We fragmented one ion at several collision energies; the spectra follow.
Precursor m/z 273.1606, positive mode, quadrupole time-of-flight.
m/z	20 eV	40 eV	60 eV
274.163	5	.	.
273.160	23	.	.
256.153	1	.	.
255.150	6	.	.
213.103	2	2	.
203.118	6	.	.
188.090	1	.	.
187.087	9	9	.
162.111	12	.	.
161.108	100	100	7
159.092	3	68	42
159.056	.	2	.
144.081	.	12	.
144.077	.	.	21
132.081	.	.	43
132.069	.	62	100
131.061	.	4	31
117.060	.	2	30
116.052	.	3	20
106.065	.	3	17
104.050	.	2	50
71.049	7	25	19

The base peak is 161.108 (C10H13N2+) when the collision energy is low and 132.069 (C8H8N2+) when it is high.
What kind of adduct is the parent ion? [M+H]+. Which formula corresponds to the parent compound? C16H20N2O2. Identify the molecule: N-(1-ethyl-1H-indol-5-yl)-2-(oxolan-2-yl)acetamide. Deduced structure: C1(CC(=O)Nc2ccc3c(ccn3CC)c2)CCCO1.
